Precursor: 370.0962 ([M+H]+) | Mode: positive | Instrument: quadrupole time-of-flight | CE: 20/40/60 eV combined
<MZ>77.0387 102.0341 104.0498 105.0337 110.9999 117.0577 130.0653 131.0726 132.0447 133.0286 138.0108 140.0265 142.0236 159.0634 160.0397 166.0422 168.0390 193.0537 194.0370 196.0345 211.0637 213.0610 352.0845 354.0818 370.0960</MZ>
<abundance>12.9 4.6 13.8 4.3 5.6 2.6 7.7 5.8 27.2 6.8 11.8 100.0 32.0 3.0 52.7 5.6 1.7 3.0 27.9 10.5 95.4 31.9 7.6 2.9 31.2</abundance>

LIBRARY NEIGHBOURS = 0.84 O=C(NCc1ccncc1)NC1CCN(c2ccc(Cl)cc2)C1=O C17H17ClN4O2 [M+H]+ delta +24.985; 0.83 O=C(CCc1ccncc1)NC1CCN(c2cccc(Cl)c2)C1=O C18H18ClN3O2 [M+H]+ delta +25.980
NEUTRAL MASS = 369.0880
FORMULA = C19H16ClN3O3
FRAGMENTS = 211.0637 C10H12ClN2O+, 160.0397 C9H6NO2+, 140.0265 C7H7ClN+
SMILES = O=C(Cc1noc2ccccc12)NC1CCN(c2ccc(Cl)cc2)C1=O
